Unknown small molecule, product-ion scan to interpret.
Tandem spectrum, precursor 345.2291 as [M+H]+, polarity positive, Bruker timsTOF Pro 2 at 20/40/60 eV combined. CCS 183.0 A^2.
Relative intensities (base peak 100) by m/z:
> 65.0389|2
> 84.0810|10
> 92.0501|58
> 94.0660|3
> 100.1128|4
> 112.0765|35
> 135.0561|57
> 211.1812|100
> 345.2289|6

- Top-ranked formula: C19H28N4O2
- Resolved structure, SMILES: C1CCCC(NC(=O)C2CCN(C(=O)NCc3ccccn3)CC2)C1
- Name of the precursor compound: N4-cyclohexyl-N1-[(pyridin-2-yl)methyl]piperidine-1,4-dicarboxamide
